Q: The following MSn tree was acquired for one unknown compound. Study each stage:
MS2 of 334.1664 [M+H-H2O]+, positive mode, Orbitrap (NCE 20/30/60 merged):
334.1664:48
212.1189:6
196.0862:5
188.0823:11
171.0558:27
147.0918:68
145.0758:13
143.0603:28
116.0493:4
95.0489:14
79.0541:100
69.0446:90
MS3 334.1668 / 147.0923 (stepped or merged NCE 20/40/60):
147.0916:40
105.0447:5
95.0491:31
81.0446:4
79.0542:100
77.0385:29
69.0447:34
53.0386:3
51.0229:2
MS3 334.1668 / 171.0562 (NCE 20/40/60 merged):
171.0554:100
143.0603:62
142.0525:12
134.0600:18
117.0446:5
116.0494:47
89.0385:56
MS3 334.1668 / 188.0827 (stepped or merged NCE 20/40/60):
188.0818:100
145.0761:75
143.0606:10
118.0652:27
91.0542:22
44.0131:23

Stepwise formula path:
C19H20N5O+, minus C10H9N3O gives C9H11N2+
C19H20N5O+, minus C9H13N3 gives C10H7N2O+
C19H20N5O+, minus C9H10N2 gives C10H10N3O+
Deduce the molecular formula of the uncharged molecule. C19H21N5O2. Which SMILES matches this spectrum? O=C(NC1CC(Cn2cccn2)CC1O)c1cccc(-c2ccn[nH]2)c1.
